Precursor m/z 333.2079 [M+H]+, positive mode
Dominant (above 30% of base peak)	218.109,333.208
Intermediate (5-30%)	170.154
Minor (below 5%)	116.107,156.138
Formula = C18H25FN4O
Smiles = n1cnc2ccc(F)cc2c1NCC(C)(C)N1CC(C)OC(C)C1
Instrument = Orbitrap ID-X
Collision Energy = 20% (normalized)
